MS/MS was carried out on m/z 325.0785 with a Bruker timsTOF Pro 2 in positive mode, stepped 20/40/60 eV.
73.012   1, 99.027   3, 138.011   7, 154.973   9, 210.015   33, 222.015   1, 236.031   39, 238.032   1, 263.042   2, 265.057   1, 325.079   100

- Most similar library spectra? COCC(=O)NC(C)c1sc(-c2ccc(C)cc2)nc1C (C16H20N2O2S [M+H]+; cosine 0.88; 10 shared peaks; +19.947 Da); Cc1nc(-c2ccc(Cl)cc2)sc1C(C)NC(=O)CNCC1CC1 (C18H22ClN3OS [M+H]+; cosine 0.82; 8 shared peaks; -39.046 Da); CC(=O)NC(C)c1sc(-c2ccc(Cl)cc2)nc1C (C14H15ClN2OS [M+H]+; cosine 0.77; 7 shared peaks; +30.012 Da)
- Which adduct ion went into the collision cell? [M+H]+
- Monoisotopic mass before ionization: 324.0699
- Formulas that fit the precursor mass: C13H16N4O2S2 (-0.8 ppm), C11H18FN2O4PS (+1.0 ppm), C12H15ClF6O (-1.0 ppm), C12H12N4O7 (+1.9 ppm), C15H17ClN2O2S (+4.0 ppm); 93 CHNOPSFCl formulas within 10 ppm
- what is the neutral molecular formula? C15H17ClN2O2S
- Which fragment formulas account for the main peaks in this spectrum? 236.031 C12H11ClNS+; 210.015 C10H9ClNS+
- SMILES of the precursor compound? COCC(=O)NC(C)c1sc(-c2ccc(Cl)cc2)nc1C
